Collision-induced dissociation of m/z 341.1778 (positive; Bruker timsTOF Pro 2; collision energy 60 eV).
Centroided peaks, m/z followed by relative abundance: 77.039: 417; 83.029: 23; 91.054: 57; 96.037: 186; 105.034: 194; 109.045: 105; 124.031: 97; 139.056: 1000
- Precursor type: [M+H]+
- Calculated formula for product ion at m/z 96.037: C6H5F+
- Neutral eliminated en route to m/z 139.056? C11H14N4
- What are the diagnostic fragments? 109.045 = fluorobenzyl; 91.054 = benzyl/tropylium; 77.039 = phenyl
- Anyone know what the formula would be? C19H21FN4O
- Contained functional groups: methoxy; secondary amine; aniline nitrogen; nitrile; benzene ring; pyridine; piperidine
- Exam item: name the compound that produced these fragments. 6-(4-{[(3-fluoro-4-methoxyphenyl)methyl]amino}piperidin-1-yl)pyridine-3-carbonitrile
- Give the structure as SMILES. O(C)c1ccc(CNC2CCN(c3ccc(C#N)cn3)CC2)cc1F
